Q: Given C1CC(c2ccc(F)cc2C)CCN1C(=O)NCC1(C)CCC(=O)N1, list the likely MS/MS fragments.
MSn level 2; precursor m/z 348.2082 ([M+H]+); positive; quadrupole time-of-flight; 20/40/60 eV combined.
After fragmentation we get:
# large [above 30% of base peak]
123.061 [C8H8F+] 155.082 [C7H11N2O2+] 177.108 [C12H14F+] 194.134 [C12H17FN+] 220.114 [C13H15FNO+] 348.209 [C19H27FN3O2+]
# medium [5-30%]
109.045 [C7H6F+] 135.061 [C9H8F+] 147.061 [C10H8F+] 149.076 [C10H10F+] 162.084 [C11H11F+] 192.082 [C11H11FNO+]
CCS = 194.2
